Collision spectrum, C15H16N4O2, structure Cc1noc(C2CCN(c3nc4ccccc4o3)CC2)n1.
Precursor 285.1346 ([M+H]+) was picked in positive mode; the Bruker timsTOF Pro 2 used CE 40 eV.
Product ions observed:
mz:134.050 ab:50 = C7H6N2O+
mz:135.056 ab:40 = C7H7N2O+
mz:147.056 ab:1000 = C8H7N2O+
mz:173.072 ab:465 = C10H9N2O+
mz:197.072 ab:38
mz:199.087 ab:36 = C12H11N2O+
mz:201.103 ab:212 = C12H13N2O+
mz:228.114 ab:40
Collision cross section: 168.1
